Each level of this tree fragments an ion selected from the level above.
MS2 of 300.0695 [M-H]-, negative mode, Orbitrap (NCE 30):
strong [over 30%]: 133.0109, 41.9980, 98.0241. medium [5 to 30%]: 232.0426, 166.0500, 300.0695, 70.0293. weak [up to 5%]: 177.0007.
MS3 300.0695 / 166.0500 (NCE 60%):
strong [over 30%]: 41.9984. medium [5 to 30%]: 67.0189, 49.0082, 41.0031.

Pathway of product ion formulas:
C16H14NO3S-, minus C8H6S gives C8H8NO3-
FORMULA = C16H15NO3S
NAME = N-[2-(furan-2-yl)-2-hydroxypropyl]-1-benzothiophene-2-carboxamide
SMILES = CC(O)(CNC(=O)c1cc2ccccc2s1)c1ccco1
